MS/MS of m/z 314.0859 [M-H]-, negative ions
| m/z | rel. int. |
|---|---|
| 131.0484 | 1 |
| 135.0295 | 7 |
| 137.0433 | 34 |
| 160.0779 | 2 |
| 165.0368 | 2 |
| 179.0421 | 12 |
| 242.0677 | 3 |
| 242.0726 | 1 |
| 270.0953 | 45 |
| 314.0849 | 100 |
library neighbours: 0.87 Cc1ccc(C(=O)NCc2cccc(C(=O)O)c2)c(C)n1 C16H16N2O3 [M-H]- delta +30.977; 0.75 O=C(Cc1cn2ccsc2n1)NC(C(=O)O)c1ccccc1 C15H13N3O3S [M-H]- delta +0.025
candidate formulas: C8H19FN5O3PS (+0.5 ppm), C17H17NO3S (+0.8 ppm), C10H17N7OS2 (-1.3 ppm), C12H24Cl2NO2P (+3.2 ppm), C13H19ClN3O2P (+9.0 ppm); 50 CHNOPSFCl formulas within 10 ppm
formula: C17H17NO3S
fragments: 270.0953 C16H16NOS-; 179.0421 C9H9NOS-; 137.0433 C8H9S-; 135.0295 C8H7S-
groups: carboxylic acid; amide; benzene ring; thiophene
smiles: Cc1ccsc1C1CC1C(=O)NCc1cccc(C(=O)O)c1
instrument: Bruker timsTOF Pro 2
collision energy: stepped 20/40/60 eV
ccs: 194.7
